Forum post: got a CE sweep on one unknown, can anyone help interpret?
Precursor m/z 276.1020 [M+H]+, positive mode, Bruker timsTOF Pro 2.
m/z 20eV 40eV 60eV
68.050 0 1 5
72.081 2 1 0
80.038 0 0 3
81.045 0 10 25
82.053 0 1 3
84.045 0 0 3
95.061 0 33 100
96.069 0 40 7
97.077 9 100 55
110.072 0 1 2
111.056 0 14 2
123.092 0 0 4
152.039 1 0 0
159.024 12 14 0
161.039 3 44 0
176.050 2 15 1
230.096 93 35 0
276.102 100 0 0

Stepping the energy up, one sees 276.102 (C10H18N3O4S+) lose its lead to 95.061 (C5H7N2+).
fragments	230.096 C9H16N3O2S+, 176.050 C5H10N3O2S+, 161.039 C5H9N2O2S+, 159.024 C5H7N2O2S+, 97.077 C5H9N2+, 96.069 C5H8N2+, 95.061 C5H7N2+, 81.045 C4H5N2+
formula	C10H17N3O4S
smiles	Cc1cnn(C)c1S(=O)(=O)NC(C(=O)O)C(C)C
name	2-(1,4-dimethyl-1H-pyrazole-5-sulfonamido)-3-methylbutanoic acid
